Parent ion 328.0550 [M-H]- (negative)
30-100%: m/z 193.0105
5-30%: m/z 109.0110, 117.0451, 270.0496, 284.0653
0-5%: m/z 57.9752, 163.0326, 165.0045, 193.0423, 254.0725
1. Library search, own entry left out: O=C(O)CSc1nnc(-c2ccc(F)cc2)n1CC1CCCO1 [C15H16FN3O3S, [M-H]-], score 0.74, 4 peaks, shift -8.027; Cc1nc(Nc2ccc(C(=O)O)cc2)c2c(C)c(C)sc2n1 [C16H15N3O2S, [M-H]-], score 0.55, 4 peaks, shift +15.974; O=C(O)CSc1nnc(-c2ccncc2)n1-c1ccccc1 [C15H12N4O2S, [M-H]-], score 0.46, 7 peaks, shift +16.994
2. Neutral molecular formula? C16H12FN3O2S
3. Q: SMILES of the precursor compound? O=C(O)CSc1nnc(-c2ccc(F)cc2)n1-c1ccccc1
4. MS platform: Orbitrap ID-X
5. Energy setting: NCE 20%
